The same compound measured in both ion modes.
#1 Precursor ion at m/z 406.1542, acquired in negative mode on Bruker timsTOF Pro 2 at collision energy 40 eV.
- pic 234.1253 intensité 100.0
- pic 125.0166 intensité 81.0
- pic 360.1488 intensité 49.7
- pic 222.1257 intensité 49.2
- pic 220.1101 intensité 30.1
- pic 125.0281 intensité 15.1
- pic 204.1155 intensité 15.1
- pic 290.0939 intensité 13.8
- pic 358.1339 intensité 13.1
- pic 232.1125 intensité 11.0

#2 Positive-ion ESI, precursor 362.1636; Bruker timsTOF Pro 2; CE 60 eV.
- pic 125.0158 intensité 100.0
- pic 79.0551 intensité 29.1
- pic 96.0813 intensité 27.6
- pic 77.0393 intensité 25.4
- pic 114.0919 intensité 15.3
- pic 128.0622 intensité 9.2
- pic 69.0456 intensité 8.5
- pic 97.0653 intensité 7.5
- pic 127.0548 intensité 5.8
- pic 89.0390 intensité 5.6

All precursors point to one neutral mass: 361.1560 from 406.1542 as [M+HCOO]-, 361.1563 from 362.1636 as [M+H]+.
Q: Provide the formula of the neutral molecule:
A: C19H24ClN3O2
Q: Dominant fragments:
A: from the [M+H]+ precursor, 125.0158 C7H6Cl+; 114.0919 C6H12NO+; 96.0813 C6H10N+; 79.0551 C6H7+; 77.0393 C6H5+
Q: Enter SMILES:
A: O=C(CCCc1ccccc1Cl)NC1CC(Cn2cccn2)CC1O
Q: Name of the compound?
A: rac-4-(2-chlorophenyl)-N-[(1R,2R)-2-hydroxy-4-[(1H-pyrazol-1-yl)methyl]cyclopentyl]butanamide
